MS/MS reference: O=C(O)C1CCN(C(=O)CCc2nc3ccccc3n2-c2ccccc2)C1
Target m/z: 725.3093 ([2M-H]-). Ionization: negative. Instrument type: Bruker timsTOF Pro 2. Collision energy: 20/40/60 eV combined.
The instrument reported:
{"data": [[114.0556, 11], [221.1081, 5], [247.0876, 5], [264.1142, 2], [318.1608, 5], [362.1509, 100]]}
CCS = 261.9
